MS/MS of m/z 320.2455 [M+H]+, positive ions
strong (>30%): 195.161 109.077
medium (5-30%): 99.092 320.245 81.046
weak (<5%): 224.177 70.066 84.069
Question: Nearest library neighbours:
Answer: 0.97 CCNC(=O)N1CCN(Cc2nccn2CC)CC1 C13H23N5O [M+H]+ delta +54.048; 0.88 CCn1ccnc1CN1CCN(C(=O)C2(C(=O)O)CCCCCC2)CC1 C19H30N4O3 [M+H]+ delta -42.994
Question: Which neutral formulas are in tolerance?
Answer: C14H30FN5O2 (-0.4 ppm), C15H34N3O2P (-2.0 ppm), C17H29N5O (+3.2 ppm), C17H37NS2 (+4.6 ppm), C14H33N5OS (-7.4 ppm); 7 CHNOPSFCl formulas within 10 ppm
Question: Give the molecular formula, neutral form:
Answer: C17H29N5O
Question: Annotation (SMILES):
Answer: c1(CN2CCN(C(=O)NC3CCCCC3)CC2)nccn1CC
Question: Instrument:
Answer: Bruker timsTOF Pro 2
Question: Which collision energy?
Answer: 20/40/60 eV combined
